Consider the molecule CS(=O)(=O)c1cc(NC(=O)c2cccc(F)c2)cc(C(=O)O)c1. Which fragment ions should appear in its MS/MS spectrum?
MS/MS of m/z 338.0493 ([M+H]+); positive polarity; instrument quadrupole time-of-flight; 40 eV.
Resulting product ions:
Big peaks, 30-100%: m/z 123.024, 95.030
Mid-size peaks, 5-30%: m/z 212.051
Small peaks, 0-5%: m/z 320.039, 75.023
